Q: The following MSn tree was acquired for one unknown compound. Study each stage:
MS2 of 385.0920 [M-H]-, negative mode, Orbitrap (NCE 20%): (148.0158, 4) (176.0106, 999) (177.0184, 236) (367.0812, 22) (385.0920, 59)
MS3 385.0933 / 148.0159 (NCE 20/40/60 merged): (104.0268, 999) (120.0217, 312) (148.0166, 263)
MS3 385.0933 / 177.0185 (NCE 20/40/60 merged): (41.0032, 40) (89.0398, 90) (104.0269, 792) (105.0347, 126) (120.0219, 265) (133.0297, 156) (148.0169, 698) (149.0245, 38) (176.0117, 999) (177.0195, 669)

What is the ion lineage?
C20H17O8-, minus C12H13O5 gives C8H4O3-
C20H17O8-, minus C11H12O4 gives C9H5O4-
Provide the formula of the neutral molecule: C20H18O8. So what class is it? Lignans, neolignans and related compounds / Coumarinolignans. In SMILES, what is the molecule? O1c2cc3ccc(=O)oc3cc2OC(c2cc(OC)c(O)c(OC)c2)C1CO. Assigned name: Moluccanin.
